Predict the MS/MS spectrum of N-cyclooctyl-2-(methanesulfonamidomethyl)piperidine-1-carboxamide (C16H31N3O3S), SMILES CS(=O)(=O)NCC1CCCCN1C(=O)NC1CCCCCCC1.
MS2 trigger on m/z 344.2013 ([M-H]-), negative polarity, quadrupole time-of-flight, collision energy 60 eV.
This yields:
63.963 [183]
64.971 [387]
78.986 [519]
91.981 [919]
93.997 [282]
189.070 [113]
191.086 [999]
